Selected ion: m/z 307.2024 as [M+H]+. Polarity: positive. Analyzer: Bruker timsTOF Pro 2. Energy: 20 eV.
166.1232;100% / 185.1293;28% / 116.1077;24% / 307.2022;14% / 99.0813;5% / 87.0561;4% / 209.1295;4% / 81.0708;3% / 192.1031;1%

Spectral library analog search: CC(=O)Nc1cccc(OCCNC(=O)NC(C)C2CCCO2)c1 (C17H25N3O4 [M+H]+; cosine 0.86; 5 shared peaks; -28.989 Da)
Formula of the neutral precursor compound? C17H26N2O3
Double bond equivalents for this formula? 6
Structure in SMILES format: Cc1cccc(C)c1OCCNC(=O)NC1CCOC(C)C1
